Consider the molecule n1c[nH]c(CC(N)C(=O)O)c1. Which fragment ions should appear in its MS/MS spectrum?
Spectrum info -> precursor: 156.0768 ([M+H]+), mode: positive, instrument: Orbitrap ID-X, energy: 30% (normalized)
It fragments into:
INTENSE: 110.071 [C5H8N3+] | MODERATE: 95.060 [C5H7N2+], 93.045 [C5H5N2+], 83.060 [C4H7N2+] | FAINT: 156.077 [C6H10N3O2+], 82.052 [C4H6N2+], 58.065, 56.049 [C3H6N+]
